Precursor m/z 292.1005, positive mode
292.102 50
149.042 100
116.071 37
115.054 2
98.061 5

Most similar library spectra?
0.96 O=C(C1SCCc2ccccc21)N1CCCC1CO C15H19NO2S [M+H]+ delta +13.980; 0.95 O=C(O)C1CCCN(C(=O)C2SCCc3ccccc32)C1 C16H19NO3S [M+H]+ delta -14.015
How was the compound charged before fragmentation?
[M+H]+
Formula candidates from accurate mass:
C15H17NO3S (+1.1 ppm), C10H17F4NO2S (+5.5 ppm), C13H14FN5S (-7.5 ppm), C11H17NO8 (-7.5 ppm); 31 CHNOPSFCl formulas within 10 ppm
Molecular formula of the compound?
C15H17NO3S
2D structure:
O=C(O)C1CCN(C(=O)C2SCCc3ccccc32)C1
Substance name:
1-(3,4-dihydro-1H-2-benzothiopyran-1-carbonyl)pyrrolidine-3-carboxylic acid
Which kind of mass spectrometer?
Bruker timsTOF Pro 2
CE:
20 eV
Collision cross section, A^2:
161.3
